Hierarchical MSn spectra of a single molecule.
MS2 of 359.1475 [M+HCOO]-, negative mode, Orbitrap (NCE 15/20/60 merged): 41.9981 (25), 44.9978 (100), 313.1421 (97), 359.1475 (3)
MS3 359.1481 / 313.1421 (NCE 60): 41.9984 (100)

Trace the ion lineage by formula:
C16H19N6O4-, minus CH2O2 gives C15H17N6O2-
{"formula": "C15H18N6O2", "smiles": "NC(=O)c1ccc(C(=O)N2CCCC(Cn3ccnn3)C2)nc1"}
